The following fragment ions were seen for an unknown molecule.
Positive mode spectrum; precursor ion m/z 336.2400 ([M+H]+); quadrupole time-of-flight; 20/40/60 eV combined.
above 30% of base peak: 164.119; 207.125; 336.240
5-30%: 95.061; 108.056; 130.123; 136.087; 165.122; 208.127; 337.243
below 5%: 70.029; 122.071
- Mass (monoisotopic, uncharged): 335.2321
- What's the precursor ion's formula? C17H30N5O2+
- Annotate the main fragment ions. 207.125 C10H15N4O+, 164.119 C9H14N3+, 136.087 C7H10N3+, 130.123 C7H16NO+, 122.071 C6H8N3+, 108.056 C5H6N3+, 95.061 C5H7N2+, 70.029 C3H4NO+
- Write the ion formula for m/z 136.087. C7H10N3+
- Neutral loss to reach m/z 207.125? C7H15NO
- Write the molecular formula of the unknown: C17H29N5O2
- Double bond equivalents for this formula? 6
- Which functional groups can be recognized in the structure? urea; piperidine; morpholine; pyrazole
- What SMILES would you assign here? CCC1(C)CN(C(=O)NC2CCCN(c3cnn(C)c3)C2)CCO1
